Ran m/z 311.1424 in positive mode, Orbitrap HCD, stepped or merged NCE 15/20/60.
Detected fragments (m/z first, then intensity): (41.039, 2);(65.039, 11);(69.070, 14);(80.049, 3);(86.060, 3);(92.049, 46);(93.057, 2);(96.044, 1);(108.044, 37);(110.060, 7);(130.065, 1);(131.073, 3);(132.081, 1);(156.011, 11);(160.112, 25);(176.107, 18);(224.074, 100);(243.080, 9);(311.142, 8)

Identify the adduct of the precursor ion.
[M+H]+
What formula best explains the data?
C15H22N2O3S
Which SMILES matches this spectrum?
C1CN(S(=O)(=O)c2ccc(NC3CCCC3)cc2)CCO1
